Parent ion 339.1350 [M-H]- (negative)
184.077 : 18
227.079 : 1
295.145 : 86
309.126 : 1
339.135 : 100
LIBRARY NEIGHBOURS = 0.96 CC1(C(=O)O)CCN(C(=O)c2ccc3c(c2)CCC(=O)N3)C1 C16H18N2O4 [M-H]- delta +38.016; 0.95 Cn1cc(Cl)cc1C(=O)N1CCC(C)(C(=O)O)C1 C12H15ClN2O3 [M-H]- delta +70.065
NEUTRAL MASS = 340.1423
CANDIDATE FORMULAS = C19H20N2O4 (-0.1 ppm), C17H19F3N2O2 (+7.1 ppm), C17H17FN6O (-7.4 ppm), C9H19ClF2N10 (-8.2 ppm); 64 CHNOPSFCl formulas within 10 ppm
FORMULA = C19H20N2O4
FRAGMENTS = 295.145 C18H19N2O2-; 184.077 C12H10NO-
NEUTRAL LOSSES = CO2 (carbon dioxide) to 295.145
SMILES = COc1ccc(-c2cncc(C(=O)N3CCC(C)(C(=O)O)C3)c2)cc1
NAME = 1-[5-(4-methoxyphenyl)pyridine-3-carbonyl]-3-methylpyrrolidine-3-carboxylic acid
INSTRUMENT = Bruker timsTOF Pro 2
COLLISION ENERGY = 20 eV
CCS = 201.7
